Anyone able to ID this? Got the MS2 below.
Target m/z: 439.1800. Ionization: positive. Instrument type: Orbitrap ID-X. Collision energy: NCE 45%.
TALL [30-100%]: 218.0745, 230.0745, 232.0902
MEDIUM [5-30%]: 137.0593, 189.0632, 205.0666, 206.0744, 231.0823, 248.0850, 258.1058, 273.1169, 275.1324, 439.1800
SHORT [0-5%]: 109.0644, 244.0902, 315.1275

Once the [M+H]+ adduct is accounted for, M = 439.1800 - 1.0073 = 438.1727 Da.
Formula: C23H26N4O3S, +0.4 ppm, RDBE 13 (one of 101 candidates at 5 ppm).
Fragment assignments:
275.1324 C14H19N4S+, loss of C9H8O3
273.1169 C14H17N4S+, loss of C9H10O3
232.0902 C12H14N3S+, loss of C11H13NO3
230.0745 C12H12N3S+, loss of C11H15NO3
218.0745 C11H12N3S+, loss of C12H15NO3
205.0666 C10H11N3S+, loss of C13H16NO3
137.0593 C8H9O2+, loss of C15H18N4OS
Fragmentation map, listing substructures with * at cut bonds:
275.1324 *N1CCN(c2ccc(-c3nc(C)c(C)s3)cn2)CC1
273.1169 *N1CCN(c2ccc(-c3nc(C)c(C)s3)cn2)CC1
205.0666 *N(*)c1ccc(-c2nc(C)c(C)s2)cn1
137.0593 *COc1ccc(OC)cc1
The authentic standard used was 1-{4-[5-(4,5-DIMETHYL-1,3-THIAZOL-2-YL)PYRIDIN-2-YL]PIPERAZIN-1-YL}-2-(4-METHOXYPHENOXY)ETHAN-1-ONE, C23H26N4O3S, SMILES COc1ccc(OCC(=O)N2CCN(c3ccc(-c4nc(C)c(C)s4)cn3)CC2)cc1.
